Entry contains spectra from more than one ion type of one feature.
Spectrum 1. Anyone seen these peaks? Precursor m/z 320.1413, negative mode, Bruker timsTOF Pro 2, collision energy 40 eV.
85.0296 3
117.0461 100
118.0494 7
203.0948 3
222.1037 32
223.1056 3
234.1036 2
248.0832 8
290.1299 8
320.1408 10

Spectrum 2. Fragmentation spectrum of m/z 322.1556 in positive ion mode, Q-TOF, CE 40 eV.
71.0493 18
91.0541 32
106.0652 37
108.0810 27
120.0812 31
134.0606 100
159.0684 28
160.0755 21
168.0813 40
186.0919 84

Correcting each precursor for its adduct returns 321.1486 from 320.1413 as [M-H]-; 321.1483 from 322.1556 as [M+H]+.
FORMULA: C19H19N3O2
FRAGMENTS: from the [M+H]+ precursor, 186.0919 C12H12NO+; 168.0813 C12H10N+; 134.0606 C8H8NO+; 106.0652 C7H8N+; 91.0541 C7H7+
SMILES: O=C(Nc1cccc(Cn2cnc3ccccc32)c1)C1CCOC1
NAME: N-{3-[(1H-1,3-benzodiazol-1-yl)methyl]phenyl}oxolane-3-carboxamide
